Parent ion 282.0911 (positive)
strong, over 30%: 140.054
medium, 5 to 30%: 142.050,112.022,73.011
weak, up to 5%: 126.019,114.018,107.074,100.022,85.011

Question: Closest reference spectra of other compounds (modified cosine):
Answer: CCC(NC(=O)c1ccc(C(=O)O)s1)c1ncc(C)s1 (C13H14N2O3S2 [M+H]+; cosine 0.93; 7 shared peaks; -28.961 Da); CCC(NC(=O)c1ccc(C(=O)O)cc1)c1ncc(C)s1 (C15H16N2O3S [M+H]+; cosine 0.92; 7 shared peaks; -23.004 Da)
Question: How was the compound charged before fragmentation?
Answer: [M+H]+
Question: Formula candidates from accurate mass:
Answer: C12H15N3O3S (+1.5 ppm), C7H10F3N7O2 (-3.5 ppm), C17H12FNO2 (-4.9 ppm), C11H18Cl2FN3 (-8.4 ppm); 32 CHNOPSFCl formulas within 10 ppm
Question: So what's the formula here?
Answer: C12H15N3O3S
Question: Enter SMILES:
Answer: CCC(NC(=O)c1cc(OC)no1)c1ncc(C)s1
Question: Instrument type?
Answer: Bruker timsTOF Pro 2
Question: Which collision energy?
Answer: 40 eV
Question: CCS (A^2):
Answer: 163.5
